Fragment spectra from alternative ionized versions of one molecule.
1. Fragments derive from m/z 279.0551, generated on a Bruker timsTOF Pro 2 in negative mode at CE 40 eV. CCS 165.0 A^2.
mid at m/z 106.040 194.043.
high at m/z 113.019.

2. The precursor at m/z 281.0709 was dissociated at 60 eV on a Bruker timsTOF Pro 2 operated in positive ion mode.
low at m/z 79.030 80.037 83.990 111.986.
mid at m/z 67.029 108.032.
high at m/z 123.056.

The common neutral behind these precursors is 280.0624 from 279.0551 as [M-H]-, 280.0636 from 281.0709 as [M+H]+.
FORMULA: C11H12N4O3S
FRAGMENTS: from the [M+H]+ precursor, 123.056 C6H7N2O+, 111.986 C4H2NOS+, 108.032 C5H4N2O+, 80.037 C4H4N2+, 67.029 C3H3N2+
SMILES: CCc1cc(C(=O)NCc2nc(C(=O)O)cs2)n[nH]1
